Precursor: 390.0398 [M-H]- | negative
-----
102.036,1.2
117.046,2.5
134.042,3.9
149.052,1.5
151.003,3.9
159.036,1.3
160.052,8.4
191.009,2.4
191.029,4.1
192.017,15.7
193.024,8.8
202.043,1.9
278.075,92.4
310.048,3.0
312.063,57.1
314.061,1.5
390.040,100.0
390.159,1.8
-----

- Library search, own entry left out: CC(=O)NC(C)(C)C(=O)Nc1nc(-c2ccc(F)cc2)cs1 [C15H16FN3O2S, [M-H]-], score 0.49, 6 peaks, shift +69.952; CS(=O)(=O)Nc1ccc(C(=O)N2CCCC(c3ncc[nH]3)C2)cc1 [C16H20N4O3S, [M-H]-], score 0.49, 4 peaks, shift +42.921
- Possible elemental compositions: C18H10N5O4P (+0.1 ppm), C16H14Cl2F3N3O (+1.2 ppm), C17H14FN3O3S2 (+2.6 ppm); 190 CHNOPSFCl formulas within 10 ppm
- Anyone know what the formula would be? C17H14FN3O3S2
- What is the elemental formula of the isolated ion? C17H13FN3O3S2-
- MS2 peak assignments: 312.063 C16H11FN3OS-; 278.075 C16H12N3S-; 193.024 C9H6FN2S-
- Structure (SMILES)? CS(=O)(=O)Nc1ccccc1C(=O)Nc1nc(-c2cccc(F)c2)cs1
- MS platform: Bruker timsTOF Pro 2
- Energy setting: 20/40/60 eV combined
- CCS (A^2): 187.9
